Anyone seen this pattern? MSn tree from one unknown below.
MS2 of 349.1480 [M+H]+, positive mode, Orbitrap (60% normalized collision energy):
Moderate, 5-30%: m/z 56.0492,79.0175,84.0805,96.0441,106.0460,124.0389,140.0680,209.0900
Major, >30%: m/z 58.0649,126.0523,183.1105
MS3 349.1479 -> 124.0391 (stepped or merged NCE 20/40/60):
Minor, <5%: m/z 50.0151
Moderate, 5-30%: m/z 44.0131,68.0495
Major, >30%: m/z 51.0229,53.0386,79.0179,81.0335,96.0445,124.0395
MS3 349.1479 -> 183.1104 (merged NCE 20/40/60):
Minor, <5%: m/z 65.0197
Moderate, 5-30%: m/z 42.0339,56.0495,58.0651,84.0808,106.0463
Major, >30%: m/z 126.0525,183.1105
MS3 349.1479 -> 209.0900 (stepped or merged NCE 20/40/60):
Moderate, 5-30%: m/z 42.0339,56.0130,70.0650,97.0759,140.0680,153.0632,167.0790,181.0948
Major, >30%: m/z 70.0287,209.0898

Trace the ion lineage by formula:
C14H20F3N4O3+ -(C8H14F3N3O)-> C6H6NO2+
C14H20F3N4O3+ -(C7H6N2O3)-> C7H14F3N2+
C14H20F3N4O3+ -(C6H8N2O2)-> C8H12F3N2O+
formula	C14H19F3N4O3
smiles	CC1CN(C(=O)NCc2ccc(C(N)=O)o2)CCN1CC(F)(F)F
